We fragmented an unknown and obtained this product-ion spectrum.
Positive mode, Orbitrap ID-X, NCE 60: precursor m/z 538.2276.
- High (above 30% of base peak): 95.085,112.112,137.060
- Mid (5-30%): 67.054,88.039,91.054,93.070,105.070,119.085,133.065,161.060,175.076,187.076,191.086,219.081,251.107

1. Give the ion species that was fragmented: [M+NH4]+
2. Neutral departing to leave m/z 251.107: C9H21NO9
3. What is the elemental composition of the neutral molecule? C26H32O11
4. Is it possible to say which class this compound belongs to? Phenylpropanoids and polyketides / 2-arylbenzofuran flavonoids
5. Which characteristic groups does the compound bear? alcohol; methoxy; glycoside; benzene ring
6. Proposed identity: Dehydrodiconiferyl alcohol 4-O-beta-D-glucopyranoside
7. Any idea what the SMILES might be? COc1cc(C2Oc3c(OC)cc(C=CCO)cc3C2CO)ccc1OC1OC(CO)C(O)C(O)C1O
8. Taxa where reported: Pedicularis torta, Pedicularis longiflora
